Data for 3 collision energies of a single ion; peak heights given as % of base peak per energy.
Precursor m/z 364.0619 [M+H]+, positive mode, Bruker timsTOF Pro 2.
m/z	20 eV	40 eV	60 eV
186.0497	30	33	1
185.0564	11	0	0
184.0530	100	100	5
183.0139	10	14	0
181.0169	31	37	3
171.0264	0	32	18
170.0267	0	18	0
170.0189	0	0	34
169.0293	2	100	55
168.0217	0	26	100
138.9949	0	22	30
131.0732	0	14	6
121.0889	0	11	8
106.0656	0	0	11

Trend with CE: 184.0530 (C9H11ClNO+) dominant early, 168.0217 (C8H7ClNO+) dominant late.
Q: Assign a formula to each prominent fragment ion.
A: 184.0530 C9H11ClNO+; 181.0169 C8H6ClN2O+; 168.0217 C8H7ClNO+; 138.9949 C7H4ClO+; 131.0732 C9H9N+; 121.0889 C8H11N+; 106.0656 C7H8N+
Q: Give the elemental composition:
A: C17H15Cl2N3O2
Q: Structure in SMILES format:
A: COc1cc(Cl)c(C)cc1NCc1nnc(-c2ccccc2Cl)o1
